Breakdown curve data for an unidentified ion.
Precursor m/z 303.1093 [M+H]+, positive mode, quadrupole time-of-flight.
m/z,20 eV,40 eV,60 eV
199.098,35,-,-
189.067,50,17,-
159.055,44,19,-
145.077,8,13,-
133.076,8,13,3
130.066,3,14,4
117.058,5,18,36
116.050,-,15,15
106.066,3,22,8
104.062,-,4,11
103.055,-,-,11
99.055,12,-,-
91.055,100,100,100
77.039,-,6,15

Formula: C14H14N4O4
Smiles: n1c(Cc2ccccc2)noc1Cn1nc(COC)oc1=O
